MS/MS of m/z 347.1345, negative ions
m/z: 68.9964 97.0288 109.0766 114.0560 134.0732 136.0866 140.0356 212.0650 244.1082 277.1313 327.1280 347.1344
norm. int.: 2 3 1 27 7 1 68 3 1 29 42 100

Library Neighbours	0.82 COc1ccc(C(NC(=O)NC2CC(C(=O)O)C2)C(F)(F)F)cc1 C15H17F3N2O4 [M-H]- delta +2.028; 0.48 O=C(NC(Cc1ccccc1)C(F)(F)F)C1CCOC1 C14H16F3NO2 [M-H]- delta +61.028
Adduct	[M-H]-
Neutral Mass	348.1409
Formula	C14H19F3N4O3
Smiles	Cc1nn(C)c(C)c1C(NC(=O)NC1CC(C(=O)O)C1)C(F)(F)F
Instrument	Bruker timsTOF Pro 2
Collision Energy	20/40/60 eV combined
Ccs	176.0
